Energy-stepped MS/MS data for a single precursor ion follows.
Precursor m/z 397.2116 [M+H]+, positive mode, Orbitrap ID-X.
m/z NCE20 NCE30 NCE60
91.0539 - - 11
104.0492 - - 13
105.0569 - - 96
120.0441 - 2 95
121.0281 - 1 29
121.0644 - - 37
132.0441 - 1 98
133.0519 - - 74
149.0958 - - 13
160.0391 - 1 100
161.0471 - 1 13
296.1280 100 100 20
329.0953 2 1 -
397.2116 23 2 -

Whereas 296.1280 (C18H18NO3+) is the most intense fragment under gentle conditions, 160.0391 (C9H6NO2+) prevails under harsh ones.
Determine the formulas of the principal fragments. 296.1280 C18H18NO3+; 161.0471 C9H7NO2+; 160.0391 C9H6NO2+; 149.0958 C10H13O+; 133.0519 C8H7NO+; 132.0441 C8H6NO+; 121.0644 C8H9O+; 120.0441 C7H6NO+. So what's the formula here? C23H28N2O4. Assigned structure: c1cc(C(=O)NCC2CCCO2)ccc1NC(=O)COc1ccccc1C(C)C.
